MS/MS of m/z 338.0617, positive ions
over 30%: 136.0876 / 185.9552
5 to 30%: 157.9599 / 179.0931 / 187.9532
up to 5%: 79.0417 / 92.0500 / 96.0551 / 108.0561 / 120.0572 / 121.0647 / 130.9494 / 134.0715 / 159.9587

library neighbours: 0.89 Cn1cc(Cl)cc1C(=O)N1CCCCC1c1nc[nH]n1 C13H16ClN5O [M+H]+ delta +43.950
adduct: [M+H]+
formula: C13H16BrN5O
smiles: Cn1cc(Br)cc1C(=O)NCCc1nncn1C1CC1
name: 4-bromo-N-[2-(4-cyclopropyl-4H-1,2,4-triazol-3-yl)ethyl]-1-methyl-1H-pyrrole-2-carboxamide
instrument: Bruker timsTOF Pro 2
collision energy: 40 eV
ccs: 173.6
